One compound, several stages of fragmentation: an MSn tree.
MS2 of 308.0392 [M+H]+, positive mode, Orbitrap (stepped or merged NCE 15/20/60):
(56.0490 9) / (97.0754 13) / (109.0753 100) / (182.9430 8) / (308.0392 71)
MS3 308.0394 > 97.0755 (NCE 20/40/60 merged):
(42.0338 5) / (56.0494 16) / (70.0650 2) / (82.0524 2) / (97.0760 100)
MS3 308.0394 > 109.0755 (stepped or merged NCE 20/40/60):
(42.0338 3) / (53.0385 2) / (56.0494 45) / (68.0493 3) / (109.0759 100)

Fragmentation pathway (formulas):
C13H15BrN3O+ -(C8H6BrNO)-> C5H9N2+
C13H15BrN3O+ -(C7H6BrNO)-> C6H9N2+
FORMULA: C13H14BrN3O
SMILES: Cc1c(CNC(=O)c2cccc(Br)c2)cnn1C
